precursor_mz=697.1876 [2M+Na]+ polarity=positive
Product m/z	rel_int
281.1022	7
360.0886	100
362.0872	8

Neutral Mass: 337.0984
Formula: C16H19NO5S
Instrument: Bruker timsTOF Pro 2
Collision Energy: 40 eV
Ccs: 254.6
